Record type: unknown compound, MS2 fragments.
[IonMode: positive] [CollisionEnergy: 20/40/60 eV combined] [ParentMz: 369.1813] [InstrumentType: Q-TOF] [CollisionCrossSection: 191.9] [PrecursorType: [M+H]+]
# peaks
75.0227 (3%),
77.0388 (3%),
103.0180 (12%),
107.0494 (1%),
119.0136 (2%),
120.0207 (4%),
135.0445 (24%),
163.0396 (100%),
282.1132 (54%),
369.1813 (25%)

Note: [M+H]+ assumed; M = 369.1813 - 1.0073 = 368.1740 Da.
Formula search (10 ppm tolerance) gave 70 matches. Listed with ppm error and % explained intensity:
C14H24N8O2S -0.7 ppm, 100%
C21H24N2O4 +1.1 ppm, 99%
C16H25ClN6O2 +3.5 ppm, 100%
C15H25N6O3P +3.9 ppm, 100%
Candidate C21H24N2O4 preferred (+1.1 ppm, RDBE 11); candidates such as C14H24N8O2S achieve the same coverage only with more heteroatom kinds.
Explained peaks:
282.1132 C17H16NO3+, loss of morpholine (C4H9NO)
163.0396 C9H7O3+, loss of C12H18N2O
135.0445 C8H7O2+, loss of C13H18N2O2
120.0207 C7H4O2+, loss of C14H21N2O2
103.0180 C7H3O+, loss of C14H22N2O3
For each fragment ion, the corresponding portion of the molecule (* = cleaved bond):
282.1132 *Cc1ccc(CNC(=O)c2ccc(C(=O)OC)cc2)cc1
163.0396 *C(=O)c1ccc(C(=O)OC)cc1
135.0445 *c1ccc(C(=O)OC)cc1
120.0207 *OC(=O)c1ccc(*)cc1
Assigned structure COC(=O)c1ccc(C(=O)NCc2ccc(CN3CCOCC3)cc2)cc1; molecular formula C21H24N2O4.
